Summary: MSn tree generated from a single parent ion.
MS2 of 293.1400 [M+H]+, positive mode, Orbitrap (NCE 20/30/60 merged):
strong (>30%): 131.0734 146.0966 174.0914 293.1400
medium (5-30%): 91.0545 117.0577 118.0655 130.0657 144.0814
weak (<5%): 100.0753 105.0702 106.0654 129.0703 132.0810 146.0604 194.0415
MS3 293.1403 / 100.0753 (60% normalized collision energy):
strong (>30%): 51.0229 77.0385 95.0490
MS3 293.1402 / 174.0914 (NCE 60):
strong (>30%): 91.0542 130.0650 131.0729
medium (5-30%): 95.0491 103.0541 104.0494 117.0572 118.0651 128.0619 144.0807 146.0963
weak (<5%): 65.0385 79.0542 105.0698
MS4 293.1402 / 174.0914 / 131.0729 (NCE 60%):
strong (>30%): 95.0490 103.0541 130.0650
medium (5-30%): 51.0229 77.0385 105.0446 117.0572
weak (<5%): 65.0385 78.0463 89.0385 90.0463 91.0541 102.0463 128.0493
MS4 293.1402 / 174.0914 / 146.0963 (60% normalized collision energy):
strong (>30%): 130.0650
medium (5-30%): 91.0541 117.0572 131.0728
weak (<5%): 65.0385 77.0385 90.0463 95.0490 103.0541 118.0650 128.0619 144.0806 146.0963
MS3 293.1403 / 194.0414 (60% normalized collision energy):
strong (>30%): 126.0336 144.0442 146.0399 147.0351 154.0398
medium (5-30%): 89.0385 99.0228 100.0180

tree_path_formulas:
C17H17N4O+, minus C12H7N3 gives C5H10NO+
C17H17N4O+, minus C6H5N3 gives C11H12NO+, minus C2H3O gives C9H9N+
C17H17N4O+, minus C6H5N3 gives C11H12NO+, minus CO gives C10H12N+
formula: C17H16N4O
smiles: CC1Cc2ccccc2N1C(=O)Cn1nnc2ccccc21
